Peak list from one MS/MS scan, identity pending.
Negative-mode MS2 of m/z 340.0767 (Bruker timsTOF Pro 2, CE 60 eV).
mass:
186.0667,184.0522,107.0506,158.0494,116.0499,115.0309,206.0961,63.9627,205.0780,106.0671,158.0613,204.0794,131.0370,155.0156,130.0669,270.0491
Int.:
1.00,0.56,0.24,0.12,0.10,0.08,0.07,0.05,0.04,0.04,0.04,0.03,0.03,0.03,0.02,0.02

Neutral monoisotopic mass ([M-H]-): 340.0767 + 1.0073 = 341.0840 Da
Of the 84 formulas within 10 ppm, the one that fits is C17H15N3O3S (+1.7 ppm, RDBE 12).
Top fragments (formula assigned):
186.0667 C10H8N3O-, loss of C7H6O2S
184.0522 C10H6N3O-, loss of C7H8O2S
63.9627 O2S-, loss of C17H14N3O
Everything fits O=S(=O)(Nc1cccc(-c2ccc(=O)[nH]n2)c1)c1ccc(C)cc1, a C17H15N3O3S molecule.
